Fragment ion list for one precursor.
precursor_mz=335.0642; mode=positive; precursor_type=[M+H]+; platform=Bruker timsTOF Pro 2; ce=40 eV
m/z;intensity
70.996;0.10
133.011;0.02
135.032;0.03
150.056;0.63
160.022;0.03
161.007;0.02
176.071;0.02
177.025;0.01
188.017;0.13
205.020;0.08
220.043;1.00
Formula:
C14H14N4O2S2
Identify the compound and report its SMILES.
COc1cc(-c2nc(CSc3nncn3C)cs2)ccc1O
